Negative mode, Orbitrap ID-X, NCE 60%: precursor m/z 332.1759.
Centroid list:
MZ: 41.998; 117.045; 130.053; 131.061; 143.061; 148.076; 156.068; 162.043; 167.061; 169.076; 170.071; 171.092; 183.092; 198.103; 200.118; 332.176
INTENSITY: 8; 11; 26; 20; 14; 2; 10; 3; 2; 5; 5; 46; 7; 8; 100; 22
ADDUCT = [M-H]-
PRECURSOR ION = C21H22N3O-
FRAGMENTS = 200.118 C12H14N3-; 171.092 C11H11N2-; 143.061 C9H7N2-; 131.061 C8H7N2-; 130.053 C8H6N2-
DIAGNOSTIC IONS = 41.998 = cyanate
FORMULA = C21H23N3O
RDBE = 12
GROUPS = amide; benzene ring; piperidine; imidazole
SMILES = Cc1ccc(C(=O)N2CCCC(c3nc4ccccc4[nH]3)C2)cc1C
NAME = 2-[1-(3,4-dimethylbenzoyl)piperidin-3-yl]-1H-1,3-benzodiazole
